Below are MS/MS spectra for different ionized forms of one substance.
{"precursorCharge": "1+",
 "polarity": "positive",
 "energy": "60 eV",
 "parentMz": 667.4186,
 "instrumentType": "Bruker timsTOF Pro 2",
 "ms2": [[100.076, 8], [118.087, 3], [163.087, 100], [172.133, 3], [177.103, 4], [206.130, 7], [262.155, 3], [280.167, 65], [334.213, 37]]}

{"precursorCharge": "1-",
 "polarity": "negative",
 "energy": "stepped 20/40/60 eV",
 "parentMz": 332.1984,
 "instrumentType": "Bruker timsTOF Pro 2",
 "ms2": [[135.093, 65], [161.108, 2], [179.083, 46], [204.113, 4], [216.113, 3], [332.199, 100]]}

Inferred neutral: 333.2057 from 667.4186 as [2M+H]+; 333.2057 from 332.1984 as [M-H]-
Formula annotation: C18H27N3O3
Identify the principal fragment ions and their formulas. from the [2M+H]+ precursor, 334.213 C18H28N3O3+; 280.167 C14H22N3O3+; 206.130 C11H16N3O+; 163.087 C9H11N2O+; 100.076 C5H10NO+
What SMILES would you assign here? C1CC1COCC1CN(C(=O)c2n[nH]c3c2CCCCC3)CCO1
